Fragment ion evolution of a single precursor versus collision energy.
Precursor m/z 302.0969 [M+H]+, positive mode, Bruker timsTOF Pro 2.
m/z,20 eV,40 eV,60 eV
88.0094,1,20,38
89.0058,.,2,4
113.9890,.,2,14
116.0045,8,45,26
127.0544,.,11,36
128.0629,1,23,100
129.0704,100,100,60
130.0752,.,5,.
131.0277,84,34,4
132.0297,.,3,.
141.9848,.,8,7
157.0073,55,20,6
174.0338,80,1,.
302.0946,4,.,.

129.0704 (C10H9+) is most intense at low collision energy but is overtaken by 128.0629 (C10H8+) at high collision energy.
What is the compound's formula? C15H15N3O2S. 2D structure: COc1cnc(NC(=O)N2C3CCC2c2ccccc23)s1.
